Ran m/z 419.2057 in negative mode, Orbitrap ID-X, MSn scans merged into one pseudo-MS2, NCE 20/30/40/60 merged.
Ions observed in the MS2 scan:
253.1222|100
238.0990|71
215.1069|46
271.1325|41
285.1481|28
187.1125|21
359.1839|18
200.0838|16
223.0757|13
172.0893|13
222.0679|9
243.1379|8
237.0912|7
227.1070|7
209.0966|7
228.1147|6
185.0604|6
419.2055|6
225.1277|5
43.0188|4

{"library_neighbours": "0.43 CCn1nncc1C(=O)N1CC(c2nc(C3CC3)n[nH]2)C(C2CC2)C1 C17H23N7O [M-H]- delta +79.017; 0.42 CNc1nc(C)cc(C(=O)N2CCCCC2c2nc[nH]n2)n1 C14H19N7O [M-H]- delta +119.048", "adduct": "[M-H]-", "neutral_mass": "420.2148", "formula": "C23H32O7", "fragments": "285.1481 C18H21O3-; 271.1325 C17H19O3-; 253.1222 C17H17O2-; 238.0990 C16H14O2-; 215.1069 C14H15O2-", "smiles": "CC12c3c(O)cc(C(C)C)cc3C(O)C(OC(C)=O)C1C(C)(C(=O)OC)CCC2O"}
